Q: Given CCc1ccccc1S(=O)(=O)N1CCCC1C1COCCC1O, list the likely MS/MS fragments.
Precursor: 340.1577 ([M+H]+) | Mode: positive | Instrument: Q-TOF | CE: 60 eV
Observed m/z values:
peak_mz      rel. int.    label
77.0400      39           C6H5+
79.0558      43           C6H7+
80.0503      3            C5H6N+
82.0664      3            C5H8N+
91.0556      4            C7H7+
103.0551     43           C8H7+
105.0709     100          C8H9+
120.0811     3            C8H10N+
122.0975     6            C8H12N+
134.0968     3            C9H12N+
136.1129     3            C9H14N+
